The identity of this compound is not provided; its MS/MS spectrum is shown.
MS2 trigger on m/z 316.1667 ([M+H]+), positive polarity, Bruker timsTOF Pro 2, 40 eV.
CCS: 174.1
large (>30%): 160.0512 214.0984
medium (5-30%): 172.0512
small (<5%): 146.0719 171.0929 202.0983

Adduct [M+H]+ -> M = 316.1667 - 1.0073 = 315.1594 Da
Mass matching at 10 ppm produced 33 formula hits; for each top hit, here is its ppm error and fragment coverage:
C14H22FN3O4 0.0 ppm, 100%
C15H26NO4P -1.7 ppm, 100%
C16H26ClNO3 -2.2 ppm, 100%
C17H21N3O3 +3.6 ppm, 100%
Tie-break: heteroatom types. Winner C17H21N3O3 (+3.6 ppm, RDBE 9); runner-up C14H22FN3O4 needs more element kinds.
What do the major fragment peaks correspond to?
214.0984 C12H12N3O+, loss of C5H10O2
172.0512 C9H6N3O+, loss of C8H16O2
160.0512 C8H6N3O+, loss of C9H16O2
146.0719 C8H8N3+, loss of C9H14O3
Substructures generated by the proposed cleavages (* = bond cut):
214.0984 *C(=O)Nc1nc2ccccc2n1CC1CC1
172.0512 *Cn1c(NC(*)=O)nc2ccccc21
160.0512 *C(=O)Nc1nc2ccccc2n1*
146.0719 *Cn1c(N*)nc2ccccc21
Result: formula C17H21N3O3, SMILES COC1(C(=O)Nc2nc3ccccc3n2CC2CC2)CCOC1
